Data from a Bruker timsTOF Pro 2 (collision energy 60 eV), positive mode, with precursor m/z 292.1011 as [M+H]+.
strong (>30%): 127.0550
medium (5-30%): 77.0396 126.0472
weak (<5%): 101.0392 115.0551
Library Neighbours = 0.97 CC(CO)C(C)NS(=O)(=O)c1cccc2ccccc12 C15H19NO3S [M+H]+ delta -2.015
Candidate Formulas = C8H17N7OS2 (+0.8 ppm), C15H17NO3S (+3.1 ppm), C13H19F2NS2 (+3.9 ppm), C7H13F4N5O3 (-5.6 ppm), C12H15F2NO5 (+6.9 ppm); 32 CHNOPSFCl formulas within 10 ppm
Formula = C15H17NO3S
Precursor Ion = C15H18NO3S+
Fragments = 127.0550 C10H7+, 126.0472 C10H6+, 77.0396 C6H5+
Diagnostic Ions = 77.0396 = phenyl
Smiles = O=S(=O)(c1cccc2ccccc12)N1CCCC1CO
Name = [1-(naphthalene-1-sulfonyl)pyrrolidin-2-yl]methanol
